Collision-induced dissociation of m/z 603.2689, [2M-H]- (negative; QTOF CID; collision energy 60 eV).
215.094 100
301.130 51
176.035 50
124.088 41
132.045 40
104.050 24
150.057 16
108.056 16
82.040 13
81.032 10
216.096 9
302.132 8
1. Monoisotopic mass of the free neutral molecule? 302.1379
2. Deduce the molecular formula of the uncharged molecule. C15H18N4O3
3. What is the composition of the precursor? C30H35N8O6-
4. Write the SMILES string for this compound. CC(C)n1cc(NC(=O)NCc2cccc(C(=O)O)c2)cn1
